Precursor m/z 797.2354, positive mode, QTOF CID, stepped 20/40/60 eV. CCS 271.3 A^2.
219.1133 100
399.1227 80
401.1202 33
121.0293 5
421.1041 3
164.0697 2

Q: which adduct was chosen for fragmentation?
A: [2M+H]+
Q: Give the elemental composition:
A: C20H19ClN4O3
Q: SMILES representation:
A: c1(-c2nnc(CN3CCN(C(=O)c4cccc(O)c4)CC3)o2)ccccc1Cl
